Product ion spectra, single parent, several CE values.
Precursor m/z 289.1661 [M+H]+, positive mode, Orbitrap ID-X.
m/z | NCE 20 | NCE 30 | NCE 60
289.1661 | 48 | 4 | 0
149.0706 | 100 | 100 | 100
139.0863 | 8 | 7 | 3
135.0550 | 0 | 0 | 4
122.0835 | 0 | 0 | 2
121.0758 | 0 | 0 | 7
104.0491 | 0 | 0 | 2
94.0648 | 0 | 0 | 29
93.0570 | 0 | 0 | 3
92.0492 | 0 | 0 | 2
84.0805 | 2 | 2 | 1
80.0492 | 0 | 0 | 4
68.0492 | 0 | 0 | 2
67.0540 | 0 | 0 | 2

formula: C15H20N4O2
smiles: CN(C)c1ccc(C(=O)N2CCN(C3CC3)C(=O)C2)cn1
